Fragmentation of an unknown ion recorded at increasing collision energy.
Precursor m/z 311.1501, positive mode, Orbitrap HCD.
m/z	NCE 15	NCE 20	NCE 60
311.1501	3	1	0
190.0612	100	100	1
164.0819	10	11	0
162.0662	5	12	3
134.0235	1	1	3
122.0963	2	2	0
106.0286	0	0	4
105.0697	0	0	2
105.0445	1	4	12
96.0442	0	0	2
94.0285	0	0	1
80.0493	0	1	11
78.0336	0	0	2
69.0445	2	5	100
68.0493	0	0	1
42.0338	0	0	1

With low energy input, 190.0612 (C9H8N3O2+) is the prominent product ion; with high energy input, 69.0445 (C3H5N2+) is.
Q: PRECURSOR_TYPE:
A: [M+H]+
Q: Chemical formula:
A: C17H18N4O2
Q: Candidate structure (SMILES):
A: Cc1cc(C)cc(NC(=O)c2cccn2Cc2noc(C)n2)c1
